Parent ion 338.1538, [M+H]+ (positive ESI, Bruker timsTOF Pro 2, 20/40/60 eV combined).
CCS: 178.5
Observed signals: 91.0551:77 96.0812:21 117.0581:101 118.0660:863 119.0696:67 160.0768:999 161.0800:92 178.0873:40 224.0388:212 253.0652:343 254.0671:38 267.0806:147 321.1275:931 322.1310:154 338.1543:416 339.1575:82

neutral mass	337.1460
fragments	321.1275 C16H21N2O3S+, 160.0768 C10H10NO+, 118.0660 C8H8N+
diagnostic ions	91.0551 = benzyl/tropylium
formula	C16H23N3O3S
rdbe	7
smiles	CC(=O)N1CCc2ccc(S(=O)(=O)N3CCC(N)CC3C)cc21
